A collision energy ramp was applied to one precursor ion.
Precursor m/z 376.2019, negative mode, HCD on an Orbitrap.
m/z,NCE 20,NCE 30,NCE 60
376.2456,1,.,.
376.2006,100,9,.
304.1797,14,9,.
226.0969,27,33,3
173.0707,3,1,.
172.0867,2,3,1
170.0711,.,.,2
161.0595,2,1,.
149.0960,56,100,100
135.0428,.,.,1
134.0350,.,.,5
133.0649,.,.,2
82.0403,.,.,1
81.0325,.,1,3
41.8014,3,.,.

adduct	[M-H]-
formula	C23H27N3O2
smiles	Cc1ccc(C(C)C)c(OC(C)C(=O)Nc2ccnn2Cc2ccccc2)c1
